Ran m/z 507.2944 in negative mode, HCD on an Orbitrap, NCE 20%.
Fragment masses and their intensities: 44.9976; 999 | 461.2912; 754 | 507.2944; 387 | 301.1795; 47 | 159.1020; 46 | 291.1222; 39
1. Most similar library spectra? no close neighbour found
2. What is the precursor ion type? [M+HCOO]-
3. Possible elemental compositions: C23H38N6O4 (+1.6 ppm), C17H40F2N6O6 (-3.3 ppm), C27H42O6 (-4.2 ppm); 34 CHNOPSFCl formulas within 5 ppm
4. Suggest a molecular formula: C27H42O6
5. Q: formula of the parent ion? C28H43O8-
6. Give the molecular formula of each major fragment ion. 461.2912 C27H41O6-; 301.1795 C19H25O3-; 159.1020 C8H15O3-
7. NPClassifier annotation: Terpenoids / Steroids
8. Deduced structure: CC(C)(O)CCC(O)C(C)(O)C1CC=C2C3=C(CCC21C)C1(C)CC(O)C(O)CC1C(=O)C3
9. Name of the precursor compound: Podecdysone B
10. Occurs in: Niedenzuella multiglandulosa
